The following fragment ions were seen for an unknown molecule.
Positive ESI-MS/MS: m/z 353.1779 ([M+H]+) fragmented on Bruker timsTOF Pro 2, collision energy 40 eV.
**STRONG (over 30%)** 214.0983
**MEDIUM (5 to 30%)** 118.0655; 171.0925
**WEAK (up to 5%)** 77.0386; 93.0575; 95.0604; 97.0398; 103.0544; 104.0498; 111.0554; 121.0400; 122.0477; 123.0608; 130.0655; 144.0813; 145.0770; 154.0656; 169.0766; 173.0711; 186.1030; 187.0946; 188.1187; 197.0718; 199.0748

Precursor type [M+H]+; M(neutral) = 353.1779 - 1.0073 = 352.1706 Da.
Of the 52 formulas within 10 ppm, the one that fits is C20H21FN4O (+1.9 ppm, RDBE 12).
Formulas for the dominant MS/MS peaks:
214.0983 C12H12N3O+, loss of C8H10FN
197.0718 C12H9N2O+, loss of C8H13FN2
186.1030 C11H12N3+, loss of C9H10FNO
123.0608 C8H8F+, loss of C12H14N4O
122.0477 C6H6N2O+, loss of C14H16FN2
118.0655 C8H8N+, loss of C12H14FN3O
95.0604 C5H7N2+, loss of C15H15FN2O
The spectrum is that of 3-(3,5-dimethyl-1-phenyl-1H-pyrazol-4-yl)-1-[(1R)-1-(4-fluorophenyl)ethyl]urea, C20H21FN4O, SMILES Cc1nn(-c2ccccc2)c(C)c1NC(=O)NC(C)c1ccc(F)cc1.
